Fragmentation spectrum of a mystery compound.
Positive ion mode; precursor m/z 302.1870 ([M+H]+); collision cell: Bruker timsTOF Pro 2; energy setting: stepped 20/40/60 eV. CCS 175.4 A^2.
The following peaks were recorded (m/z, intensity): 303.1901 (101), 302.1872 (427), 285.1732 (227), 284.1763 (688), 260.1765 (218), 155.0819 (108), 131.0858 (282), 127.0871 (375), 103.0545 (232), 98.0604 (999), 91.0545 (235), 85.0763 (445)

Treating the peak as [M+H]+ leaves a neutral of 302.1870 - 1.0073 = 301.1797 Da.
With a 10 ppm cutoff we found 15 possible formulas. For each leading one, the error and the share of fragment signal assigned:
C14H24FN3O3 -1.5 ppm, 78%
C17H23N3O2 +2.3 ppm, 92%
C10H20FN9O +7.4 ppm, 89%
C14H27N3O2S -8.9 ppm, 55%
We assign C17H23N3O2, which fits the MS/MS peaks best (+2.3 ppm; RDBE = 8).
Interpreting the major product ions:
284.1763 C17H22N3O+, loss of water (H2O)
260.1765 C15H22N3O+, loss of C2H2O
155.0819 C7H11N2O2+, loss of C10H13N
131.0858 C10H11+, loss of C7H13N3O2
127.0871 C6H11N2O+, loss of C11H13NO
103.0545 C8H7+, loss of C9H17N3O2
98.0604 C5H8NO+, loss of C12H16N2O
91.0545 C7H7+, loss of C10H17N3O2
85.0763 C4H9N2+, loss of C13H15NO2
Each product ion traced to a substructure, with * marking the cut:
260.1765 *CN(CCN*)CC(=O)NCC1(c2ccccc2)CC1
155.0819 *C(=O)CN1CCNC(=O)CC1
131.0858 *CC1(c2ccccc2)CC1
127.0871 *CN1CCNC(=O)CC1
ID: O=C1CCN(CC(=O)NCC2(c3ccccc3)CC2)CCN1  FORMULA: C17H23N3O2
